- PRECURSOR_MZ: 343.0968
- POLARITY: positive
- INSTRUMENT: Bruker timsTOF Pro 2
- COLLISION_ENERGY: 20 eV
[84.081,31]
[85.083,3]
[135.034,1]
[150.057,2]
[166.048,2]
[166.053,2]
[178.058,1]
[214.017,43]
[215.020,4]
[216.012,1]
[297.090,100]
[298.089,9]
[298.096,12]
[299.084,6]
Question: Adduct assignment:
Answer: [M+H]+
Question: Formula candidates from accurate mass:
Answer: C19H15FO5 (-2.4 ppm), C14H18N2O6S (+2.8 ppm), C12H21ClFN2O4P (-4.8 ppm), C20H11FN4O (-6.3 ppm); 101 CHNOPSFCl formulas within 10 ppm
Question: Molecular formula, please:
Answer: C14H18N2O6S
Question: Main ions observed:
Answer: 297.090 C13H17N2O4S+, 214.017 C8H8NO4S+, 84.081 C5H10N+
Question: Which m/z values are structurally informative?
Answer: 84.081 = tetrahydropyridinium (piperidine type)
Question: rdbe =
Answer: 7
Question: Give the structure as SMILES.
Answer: COC(=O)Nc1ccc(S(=O)(=O)N2CCCCC2C(=O)O)cc1
Question: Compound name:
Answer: 1-{4-[(methoxycarbonyl)amino]benzenesulfonyl}piperidine-2-carboxylic acid
